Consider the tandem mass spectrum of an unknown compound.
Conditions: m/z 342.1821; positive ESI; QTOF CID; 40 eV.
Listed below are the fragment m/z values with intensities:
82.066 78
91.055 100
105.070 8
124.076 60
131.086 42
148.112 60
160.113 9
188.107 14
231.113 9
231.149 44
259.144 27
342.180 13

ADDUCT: [M+H]+
FORMULA: C19H23N3O3
SMILES: Cc1noc(C)c1CCN1C(=O)NC(C)(CCc2ccccc2)C1=O
